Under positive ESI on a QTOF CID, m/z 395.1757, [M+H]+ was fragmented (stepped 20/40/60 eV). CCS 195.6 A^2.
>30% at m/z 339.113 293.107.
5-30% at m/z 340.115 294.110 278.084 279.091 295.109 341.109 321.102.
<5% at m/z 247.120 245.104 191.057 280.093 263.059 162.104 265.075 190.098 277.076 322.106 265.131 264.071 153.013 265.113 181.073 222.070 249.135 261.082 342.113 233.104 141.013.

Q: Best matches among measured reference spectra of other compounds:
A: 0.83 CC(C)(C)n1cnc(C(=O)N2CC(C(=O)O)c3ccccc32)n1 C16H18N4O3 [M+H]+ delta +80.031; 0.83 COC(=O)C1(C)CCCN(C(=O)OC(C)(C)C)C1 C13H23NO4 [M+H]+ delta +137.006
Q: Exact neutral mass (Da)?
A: 394.1675
Q: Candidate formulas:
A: C21H25F3N2S (-1.6 ppm), C18H26N4O4S (+2.4 ppm), C14H19F5N8 (+8.0 ppm); 110 CHNOPSFCl formulas within 10 ppm
Q: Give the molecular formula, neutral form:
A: C18H26N4O4S
Q: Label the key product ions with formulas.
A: 339.113 C14H19N4O4S+, 321.102 C14H17N4O3S+, 293.107 C13H17N4O2S+, 279.091 C12H15N4O2S+, 247.120 C12H15N4O2+, 245.104 C12H13N4O2+, 191.057 C8H7N4O2+
Q: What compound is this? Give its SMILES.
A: C(Sc1nc(C(C)(C)C)nc2c1c(=O)n(C)c(=O)n2C)C(=O)OC(C)(C)C
